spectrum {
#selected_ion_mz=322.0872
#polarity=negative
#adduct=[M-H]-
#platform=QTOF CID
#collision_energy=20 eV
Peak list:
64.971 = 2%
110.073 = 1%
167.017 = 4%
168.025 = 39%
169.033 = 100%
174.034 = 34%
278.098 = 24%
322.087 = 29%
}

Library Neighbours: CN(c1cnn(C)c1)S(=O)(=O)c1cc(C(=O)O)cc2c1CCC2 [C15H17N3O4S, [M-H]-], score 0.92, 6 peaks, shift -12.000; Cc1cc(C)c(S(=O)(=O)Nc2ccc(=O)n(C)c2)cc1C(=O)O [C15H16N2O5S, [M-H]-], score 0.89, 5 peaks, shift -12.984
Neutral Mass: 323.0940
Candidate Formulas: C14H17N3O4S (+1.5 ppm), C15H10FN7O (+4.3 ppm), C12H14FN7OS (-6.1 ppm), C14H18ClN5S (-8.3 ppm); 63 CHNOPSFCl formulas within 10 ppm
Formula: C14H17N3O4S
Smiles: CCc1ccc(S(=O)(=O)N(C)c2cnn(C)c2)cc1C(=O)O
Name: 2-ethyl-5-[methyl(1-methyl-1H-pyrazol-4-yl)sulfamoyl]benzoic acid
